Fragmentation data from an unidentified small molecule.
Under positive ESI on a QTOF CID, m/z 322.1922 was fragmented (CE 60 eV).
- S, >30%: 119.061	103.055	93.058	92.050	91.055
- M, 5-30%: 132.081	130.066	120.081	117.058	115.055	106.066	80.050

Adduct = [M+H]+
Precursor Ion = C20H24N3O+
Formula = C20H23N3O
Groups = urea; benzene ring; pyridine
Smiles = O=C(NCC1(c2ccccc2)CC1)N(Cc1cccnc1)C1CC1
